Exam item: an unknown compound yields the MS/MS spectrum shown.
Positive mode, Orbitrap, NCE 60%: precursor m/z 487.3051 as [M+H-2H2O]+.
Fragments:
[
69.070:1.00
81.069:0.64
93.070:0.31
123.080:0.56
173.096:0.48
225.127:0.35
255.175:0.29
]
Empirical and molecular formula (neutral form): C29H46O8
Structure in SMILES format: CC(=O)OC1CC2C(=O)C=C3C(CCC4(C)C(C(C)(O)C(O)CCC(C)(C)O)CCC34O)C2(C)CC1O
Compound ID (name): 3-O-Acetyl-20-hydroxyecdysone
Usual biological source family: Asteraceae
